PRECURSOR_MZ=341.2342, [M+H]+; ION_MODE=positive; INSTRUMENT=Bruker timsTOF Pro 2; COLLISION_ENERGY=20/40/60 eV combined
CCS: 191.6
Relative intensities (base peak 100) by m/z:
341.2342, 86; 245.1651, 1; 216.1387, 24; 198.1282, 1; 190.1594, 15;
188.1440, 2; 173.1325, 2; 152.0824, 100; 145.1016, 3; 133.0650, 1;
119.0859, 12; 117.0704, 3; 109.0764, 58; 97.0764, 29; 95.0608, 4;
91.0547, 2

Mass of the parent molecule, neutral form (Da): 340.2263. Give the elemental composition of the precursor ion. C20H29N4O+. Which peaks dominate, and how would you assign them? 152.0824 C7H10N3O+, 109.0764 C6H9N2+, 97.0764 C5H9N2+. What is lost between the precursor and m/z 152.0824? C13H19N. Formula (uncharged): C20H28N4O. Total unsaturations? 9. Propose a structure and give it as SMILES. C1(c2ccc(CC)cc2)CCCN(C(=O)NCc2cc(C)nn2C)C1. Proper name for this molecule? N-[(1,3-dimethyl-1H-pyrazol-5-yl)methyl]-3-(4-ethylphenyl)piperidine-1-carboxamide.
